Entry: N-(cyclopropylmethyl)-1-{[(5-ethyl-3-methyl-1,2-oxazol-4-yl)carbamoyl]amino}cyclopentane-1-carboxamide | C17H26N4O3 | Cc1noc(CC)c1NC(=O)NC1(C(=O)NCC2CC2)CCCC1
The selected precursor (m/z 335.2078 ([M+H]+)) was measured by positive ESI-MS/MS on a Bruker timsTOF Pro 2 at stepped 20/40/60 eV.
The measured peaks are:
84.081 999
110.061 25
139.087 24
166.123 56
183.149 408
209.129 87
236.140 979
264.135 251
Ion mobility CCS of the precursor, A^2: 181.1
